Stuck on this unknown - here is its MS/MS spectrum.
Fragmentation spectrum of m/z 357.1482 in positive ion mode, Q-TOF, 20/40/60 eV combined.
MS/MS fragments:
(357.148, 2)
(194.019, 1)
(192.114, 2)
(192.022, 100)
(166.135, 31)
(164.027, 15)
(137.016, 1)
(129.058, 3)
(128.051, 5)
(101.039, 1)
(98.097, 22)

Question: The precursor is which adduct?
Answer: [M+H]+
Question: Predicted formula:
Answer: C19H21ClN4O
Question: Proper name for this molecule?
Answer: 5-chloro-2-methyl-3-{4-[(1H-pyrazol-1-yl)methyl]piperidine-1-carbonyl}-1H-indole
Question: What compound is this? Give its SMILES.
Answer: Cc1[nH]c2ccc(Cl)cc2c1C(=O)N1CCC(Cn2cccn2)CC1
